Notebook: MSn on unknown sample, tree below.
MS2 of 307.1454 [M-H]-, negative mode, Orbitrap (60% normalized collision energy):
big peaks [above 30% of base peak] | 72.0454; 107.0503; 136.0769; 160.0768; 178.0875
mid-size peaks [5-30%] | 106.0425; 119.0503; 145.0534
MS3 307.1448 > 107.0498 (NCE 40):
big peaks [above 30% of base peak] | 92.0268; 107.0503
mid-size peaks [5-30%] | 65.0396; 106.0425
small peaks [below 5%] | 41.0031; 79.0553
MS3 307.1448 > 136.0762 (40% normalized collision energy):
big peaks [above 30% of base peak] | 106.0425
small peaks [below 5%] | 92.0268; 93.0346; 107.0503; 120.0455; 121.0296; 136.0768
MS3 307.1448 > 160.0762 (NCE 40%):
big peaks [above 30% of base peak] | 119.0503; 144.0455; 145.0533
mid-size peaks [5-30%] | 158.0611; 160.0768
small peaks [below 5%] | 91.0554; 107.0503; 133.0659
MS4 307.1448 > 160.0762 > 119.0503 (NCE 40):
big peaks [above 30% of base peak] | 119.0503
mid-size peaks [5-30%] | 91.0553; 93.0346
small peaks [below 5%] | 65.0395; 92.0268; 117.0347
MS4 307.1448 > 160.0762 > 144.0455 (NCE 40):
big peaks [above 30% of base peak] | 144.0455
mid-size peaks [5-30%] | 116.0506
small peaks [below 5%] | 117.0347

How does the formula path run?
C19H19N2O2- -(C12H12N2O)-> C7H7O-
C19H19N2O2- -(C11H9NO)-> C8H10NO-
C19H19N2O2- -(C9H9NO)-> C10H10NO- -(C2H3N)-> C8H7O-
C19H19N2O2- -(C9H9NO)-> C10H10NO- -(CH4)-> C9H6NO-
Which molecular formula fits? C19H20N2O2. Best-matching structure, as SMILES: CN(Cc1cccc(O)c1)C(=O)CCc1c[nH]c2ccccc12.
